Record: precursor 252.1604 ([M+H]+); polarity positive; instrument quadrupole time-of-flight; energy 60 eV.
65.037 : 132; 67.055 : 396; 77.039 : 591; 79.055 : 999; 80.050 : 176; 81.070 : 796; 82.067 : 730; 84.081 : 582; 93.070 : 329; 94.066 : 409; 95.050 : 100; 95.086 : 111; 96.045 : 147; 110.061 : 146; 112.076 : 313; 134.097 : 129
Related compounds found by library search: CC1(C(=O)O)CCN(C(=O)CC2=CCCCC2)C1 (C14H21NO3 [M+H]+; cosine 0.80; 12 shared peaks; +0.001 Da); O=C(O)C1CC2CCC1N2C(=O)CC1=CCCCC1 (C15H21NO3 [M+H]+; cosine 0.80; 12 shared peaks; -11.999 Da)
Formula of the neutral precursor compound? C14H21NO3
Characteristic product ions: 84.081 = tetrahydropyridinium (piperidine type)
Canonical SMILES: O=C(O)C1CCN(C(=O)CC2=CCCCC2)CC1
